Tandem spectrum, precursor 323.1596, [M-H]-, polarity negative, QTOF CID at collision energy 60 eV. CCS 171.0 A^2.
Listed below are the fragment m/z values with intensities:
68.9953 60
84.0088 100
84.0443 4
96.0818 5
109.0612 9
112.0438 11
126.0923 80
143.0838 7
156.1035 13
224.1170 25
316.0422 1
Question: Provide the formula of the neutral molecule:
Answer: C14H23F3N2O3
Question: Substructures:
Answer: amide, lactam, alcohol, trifluoromethyl
Question: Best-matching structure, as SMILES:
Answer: CCC(NC(=O)CN1CCCCCCC1=O)C(O)C(F)(F)F
Question: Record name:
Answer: 2-(2-oxoazocan-1-yl)-N-(1,1,1-trifluoro-2-hydroxypentan-3-yl)acetamide
